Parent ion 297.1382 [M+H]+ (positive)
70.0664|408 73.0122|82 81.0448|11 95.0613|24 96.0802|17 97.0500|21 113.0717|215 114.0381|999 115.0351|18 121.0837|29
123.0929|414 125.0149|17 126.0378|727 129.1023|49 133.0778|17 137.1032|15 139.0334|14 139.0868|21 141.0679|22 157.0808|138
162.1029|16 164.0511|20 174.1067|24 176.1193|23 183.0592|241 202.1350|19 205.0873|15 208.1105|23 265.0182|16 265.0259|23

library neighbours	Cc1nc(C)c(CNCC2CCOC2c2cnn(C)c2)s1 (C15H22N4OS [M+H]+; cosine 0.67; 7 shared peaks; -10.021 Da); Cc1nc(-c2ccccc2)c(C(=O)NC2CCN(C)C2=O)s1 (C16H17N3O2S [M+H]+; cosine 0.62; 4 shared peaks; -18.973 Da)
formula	C13H20N4O2S
fragments	183.0592 C8H11N2OS+, 157.0808 C7H13N2S+, 129.1023 C6H13N2O+, 126.0378 C6H8NS+, 123.0929 C7H11N2+, 114.0381 C5H8NS+, 113.0717 C5H9N2O+, 70.0664 C4H8N+
smiles	Cc1cnc(CCN(C)C(=O)C2CCCN2C(N)=O)s1
name	(2S)-N2-methyl-N2-[2-(5-methyl-1,3-thiazol-2-yl)ethyl]pyrrolidine-1,2-dicarboxamide
instrument	Bruker timsTOF Pro 2
collision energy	40 eV
ccs	161.6
